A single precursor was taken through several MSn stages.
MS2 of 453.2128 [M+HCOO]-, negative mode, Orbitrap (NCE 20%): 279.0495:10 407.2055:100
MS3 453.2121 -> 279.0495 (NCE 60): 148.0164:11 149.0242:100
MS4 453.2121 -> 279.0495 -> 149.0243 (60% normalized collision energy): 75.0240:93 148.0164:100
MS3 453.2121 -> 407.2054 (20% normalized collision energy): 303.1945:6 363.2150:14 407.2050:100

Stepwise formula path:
C23H33O9- -(CH2O2)-> C22H31O7-
{"formula": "C22H32O7", "smiles": "C12C(C)C3=CC(=O)OC3(O)CC1C1(C)CCCC(C)(CO)C1C(OC(C)=O)C2O"}
